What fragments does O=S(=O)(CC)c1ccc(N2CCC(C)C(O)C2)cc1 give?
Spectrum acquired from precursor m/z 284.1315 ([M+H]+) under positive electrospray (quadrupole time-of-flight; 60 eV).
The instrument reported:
MEDIUM:
76.0308, 77.0388, 118.0654, 141.0010, 144.0809, 191.1310, 196.0437
TALL:
103.0420, 105.0575, 130.0655, 131.0734, 173.1208
CCS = 171.7
